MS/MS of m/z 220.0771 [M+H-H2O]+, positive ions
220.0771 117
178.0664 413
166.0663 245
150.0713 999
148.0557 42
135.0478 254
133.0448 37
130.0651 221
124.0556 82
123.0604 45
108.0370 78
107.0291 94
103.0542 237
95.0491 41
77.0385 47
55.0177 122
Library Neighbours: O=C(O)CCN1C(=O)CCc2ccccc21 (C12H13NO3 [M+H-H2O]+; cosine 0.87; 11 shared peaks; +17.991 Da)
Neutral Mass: 237.0801
Formula: C12H12FNO3
Fragments: 178.0664 C10H9FNO+; 166.0663 C9H9FNO+; 150.0713 C9H9FN+; 135.0478 C8H6FN+; 130.0651 C9H8N+; 107.0291 C7H4F+; 103.0542 C8H7+; 55.0177 C3H3O+
Diagnostic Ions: 77.0385 = phenyl
Smiles: O=C(O)CCN1C(=O)CCc2cc(F)ccc21
Instrument: Orbitrap ID-X, MSn scans merged into one pseudo-MS2
Collision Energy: stepped or merged NCE 15/20/40/60
